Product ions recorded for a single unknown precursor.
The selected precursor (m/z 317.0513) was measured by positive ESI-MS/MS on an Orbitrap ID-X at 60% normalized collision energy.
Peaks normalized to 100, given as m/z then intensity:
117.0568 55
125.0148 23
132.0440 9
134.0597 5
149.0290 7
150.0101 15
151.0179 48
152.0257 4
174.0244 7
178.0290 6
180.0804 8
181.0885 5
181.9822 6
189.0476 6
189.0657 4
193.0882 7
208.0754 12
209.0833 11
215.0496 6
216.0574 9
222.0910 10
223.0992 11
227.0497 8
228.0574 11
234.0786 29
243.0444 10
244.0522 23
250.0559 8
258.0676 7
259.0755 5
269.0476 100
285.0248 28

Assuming [M+H]+, what neutral mass results? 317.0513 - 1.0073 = 316.0440 Da.
formula_candidates=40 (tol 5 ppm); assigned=C16H13ClN2OS; error=+1.0 ppm; rdbe=11
Fragment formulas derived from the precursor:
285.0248 C15H10ClN2S+, loss of methanol (CH4O)
250.0559 C15H10N2S+, loss of CH4ClO
189.0476 C10H9N2S+, loss of C6H5ClO
174.0244 C9H6N2S+, loss of C7H8ClO
125.0148 C7H6Cl+, loss of C9H8N2OS; chlorobenzyl
Fragment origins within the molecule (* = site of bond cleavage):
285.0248 *c1ccccc1-n1c(-c2ccc(Cl)cc2)c[nH]c1=S
250.0559 *c1ccc(-c2c[nH]c(=S)n2-c2ccccc2*)cc1
Structure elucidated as COc1ccccc1-n1c(-c2ccc(Cl)cc2)c[nH]c1=S; its formula is C16H13ClN2OS.
